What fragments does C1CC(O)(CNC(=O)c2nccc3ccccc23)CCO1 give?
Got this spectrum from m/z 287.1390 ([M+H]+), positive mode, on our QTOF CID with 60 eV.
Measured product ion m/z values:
75.024,5%
77.038,7%
101.039,22%
102.034,2%
128.050,100%
CCS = 166.8
